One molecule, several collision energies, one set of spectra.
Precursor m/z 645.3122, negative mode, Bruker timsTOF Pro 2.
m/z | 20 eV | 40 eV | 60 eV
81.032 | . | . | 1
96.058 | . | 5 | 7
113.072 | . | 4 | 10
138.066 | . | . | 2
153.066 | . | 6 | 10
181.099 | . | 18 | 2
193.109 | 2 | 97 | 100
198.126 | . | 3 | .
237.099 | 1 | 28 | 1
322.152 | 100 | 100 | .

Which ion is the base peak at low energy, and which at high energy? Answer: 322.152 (C14H20N5O4-) and 193.109 (C9H13N4O-), respectively.
adduct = [2M-H]-
fragments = 322.152 C14H20N5O4-; 237.099 C10H13N4O3-; 193.109 C9H13N4O-; 181.099 C9H13N2O2-; 153.066 C7H9N2O2-
formula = C14H21N5O4
smiles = CC(C)NC(=O)N1CCCC1C(=O)Nc1ccn(CC(=O)O)n1
